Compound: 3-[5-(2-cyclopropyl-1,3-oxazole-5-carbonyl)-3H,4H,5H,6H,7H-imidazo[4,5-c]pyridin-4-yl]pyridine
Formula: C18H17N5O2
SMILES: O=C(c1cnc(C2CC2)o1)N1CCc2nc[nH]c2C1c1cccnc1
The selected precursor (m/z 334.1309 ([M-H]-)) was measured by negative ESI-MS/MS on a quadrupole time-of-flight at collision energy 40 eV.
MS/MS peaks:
intense (>30%): 168.0570	170.0719 | moderate (5-30%): 108.0455	143.0611
Ion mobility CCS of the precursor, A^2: 181.9
